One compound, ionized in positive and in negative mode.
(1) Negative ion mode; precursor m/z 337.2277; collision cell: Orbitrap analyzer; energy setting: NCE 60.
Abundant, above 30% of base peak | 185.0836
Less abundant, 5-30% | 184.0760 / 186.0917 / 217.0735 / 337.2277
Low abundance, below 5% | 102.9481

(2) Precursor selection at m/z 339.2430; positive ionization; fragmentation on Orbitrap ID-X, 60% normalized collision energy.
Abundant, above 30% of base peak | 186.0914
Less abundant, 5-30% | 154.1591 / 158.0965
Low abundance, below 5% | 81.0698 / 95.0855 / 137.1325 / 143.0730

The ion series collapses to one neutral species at 338.2350 from 337.2277 as [M-H]-; 338.2357 from 339.2430 as [M+H]+.
Formula: C22H30N2O. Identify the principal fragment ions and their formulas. from the [M+H]+ precursor, 186.0914 C12H12NO+, 158.0965 C11H12N+, 154.1591 C10H20N+. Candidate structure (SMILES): Cc1[nH]c2c(C)cccc2c(=O)c1CN1CC2(C)CC1CC(C)(C)C2. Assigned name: 2,8-dimethyl-3-[(1,3,3-trimethyl-6-azabicyclo[3.2.1]oct-6-yl)methyl]-4-quinolinol.
